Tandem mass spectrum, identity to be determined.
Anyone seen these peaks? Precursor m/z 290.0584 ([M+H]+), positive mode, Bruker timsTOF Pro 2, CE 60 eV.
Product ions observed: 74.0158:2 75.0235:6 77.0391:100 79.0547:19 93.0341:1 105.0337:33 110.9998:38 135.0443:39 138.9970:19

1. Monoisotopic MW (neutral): 289.0506
2. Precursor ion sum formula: C15H13ClNO3+
3. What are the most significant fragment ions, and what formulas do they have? 135.0443 C8H7O2+, 110.9998 C6H4Cl+, 105.0337 C7H5O+, 79.0547 C6H7+, 77.0391 C6H5+
4. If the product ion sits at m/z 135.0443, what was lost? C7H6ClNO
5. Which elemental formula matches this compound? C15H12ClNO3
6. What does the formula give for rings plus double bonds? 10
7. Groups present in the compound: amide; benzene ring; aryl chloride
8. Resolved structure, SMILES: O=C(NCc1cccc2c1OCO2)c1ccccc1Cl
9. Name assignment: N-[(1,3-dioxaindan-4-yl)methyl]-2-chlorobenzamide
